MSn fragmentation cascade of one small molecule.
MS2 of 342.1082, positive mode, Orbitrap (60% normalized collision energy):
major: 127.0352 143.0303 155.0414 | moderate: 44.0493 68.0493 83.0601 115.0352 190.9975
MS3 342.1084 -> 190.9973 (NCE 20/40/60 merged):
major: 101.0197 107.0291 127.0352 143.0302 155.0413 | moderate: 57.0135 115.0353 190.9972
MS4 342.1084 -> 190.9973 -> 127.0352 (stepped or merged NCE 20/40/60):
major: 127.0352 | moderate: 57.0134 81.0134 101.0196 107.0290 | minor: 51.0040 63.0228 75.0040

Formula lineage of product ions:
C15H18F2N3O2S+ -(C8H13N3)-> C7H5F2O2S+ -(O2S)-> C7H5F2+
Adduct: [M+H]+
Formula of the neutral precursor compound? C15H17F2N3O2S
SMILES: Cc1cnn(C2CCN(S(=O)(=O)c3cc(F)c(C)cc3F)C2)c1
